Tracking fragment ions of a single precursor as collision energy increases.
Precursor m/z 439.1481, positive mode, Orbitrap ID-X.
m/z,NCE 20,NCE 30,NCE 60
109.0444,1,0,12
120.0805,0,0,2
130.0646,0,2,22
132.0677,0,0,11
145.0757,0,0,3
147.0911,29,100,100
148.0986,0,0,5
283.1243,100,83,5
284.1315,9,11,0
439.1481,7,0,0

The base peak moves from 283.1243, C17H16FN2O+, at the lowest energy to 147.0911, C9H11N2+, at the highest.
What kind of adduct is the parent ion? [M+H]+. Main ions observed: 283.1243 C17H16FN2O+, 147.0911 C9H11N2+, 130.0646 C9H8N+, 109.0444 C7H6F+. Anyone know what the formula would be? C24H23FN2O3S. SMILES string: Cc1ccc(S(=O)(=O)N2CCCc3cc(NC(=O)Cc4ccc(F)cc4)ccc32)cc1.
